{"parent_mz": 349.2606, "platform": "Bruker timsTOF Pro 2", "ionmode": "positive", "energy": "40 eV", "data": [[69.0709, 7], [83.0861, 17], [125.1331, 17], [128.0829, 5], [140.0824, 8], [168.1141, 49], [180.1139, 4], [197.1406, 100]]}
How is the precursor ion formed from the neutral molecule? [M+H]+. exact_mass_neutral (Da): 348.2525. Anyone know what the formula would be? C19H32N4O2. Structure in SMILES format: c1(C2CCCN(C(=O)C3(CC(C)C)CCCC3)C2)nnc(CO)n1C.
